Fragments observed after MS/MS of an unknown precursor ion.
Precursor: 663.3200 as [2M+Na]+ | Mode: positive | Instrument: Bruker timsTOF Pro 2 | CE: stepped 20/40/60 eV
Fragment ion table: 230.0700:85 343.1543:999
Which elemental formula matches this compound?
C16H21FN4O2
Propose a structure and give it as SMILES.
CC(NC(=O)NC(C)C(C)C)c1nc(-c2ccc(F)cc2)no1
